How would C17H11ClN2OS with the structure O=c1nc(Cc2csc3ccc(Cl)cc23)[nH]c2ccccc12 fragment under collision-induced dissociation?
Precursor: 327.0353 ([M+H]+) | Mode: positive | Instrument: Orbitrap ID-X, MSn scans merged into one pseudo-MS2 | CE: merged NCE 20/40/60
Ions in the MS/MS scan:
major (>30%):
180.9873 [C9H6ClS+],327.0351 [C17H12ClN2OS+]
moderate (5-30%):
75.0228,102.0463,129.0447 [C8H5N2+],130.0399,132.0443,146.0183 [C9H6S+]
